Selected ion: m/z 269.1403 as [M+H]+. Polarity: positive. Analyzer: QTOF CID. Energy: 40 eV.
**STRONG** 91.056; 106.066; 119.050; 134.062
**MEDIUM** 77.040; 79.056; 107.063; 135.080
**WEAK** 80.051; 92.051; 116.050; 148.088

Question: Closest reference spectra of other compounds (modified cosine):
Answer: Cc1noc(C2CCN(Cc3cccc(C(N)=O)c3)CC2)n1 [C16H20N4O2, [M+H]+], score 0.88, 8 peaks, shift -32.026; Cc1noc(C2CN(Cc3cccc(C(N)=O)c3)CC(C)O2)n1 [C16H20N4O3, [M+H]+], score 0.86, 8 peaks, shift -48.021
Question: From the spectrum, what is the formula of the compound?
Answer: C15H16N4O
Question: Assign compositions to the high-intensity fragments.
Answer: 134.062 C8H8NO+, 119.050 C8H7O+, 107.063 C6H7N2+, 106.066 C7H8N+, 91.056 C7H7+
Question: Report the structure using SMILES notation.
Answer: NC(=O)c1cccc(CN2CCc3cncnc3C2)c1
